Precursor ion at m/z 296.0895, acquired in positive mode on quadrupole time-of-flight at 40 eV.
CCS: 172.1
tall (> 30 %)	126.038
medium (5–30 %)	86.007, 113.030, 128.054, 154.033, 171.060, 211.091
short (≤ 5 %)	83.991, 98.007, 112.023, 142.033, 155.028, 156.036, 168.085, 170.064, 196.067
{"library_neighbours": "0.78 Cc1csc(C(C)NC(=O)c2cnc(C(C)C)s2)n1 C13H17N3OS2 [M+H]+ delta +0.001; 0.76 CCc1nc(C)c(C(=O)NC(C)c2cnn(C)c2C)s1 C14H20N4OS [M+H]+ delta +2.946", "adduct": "[M+H]+", "formula": "C13H17N3OS2", "precursor_ion": "C13H18N3OS2+", "fragments": "211.091 C10H15N2OS+; 128.054 C6H10NS+; 126.038 C6H8NS+", "smiles": "CC(C)c1ncc(C(=O)NC(C)(C)c2nccs2)s1"}
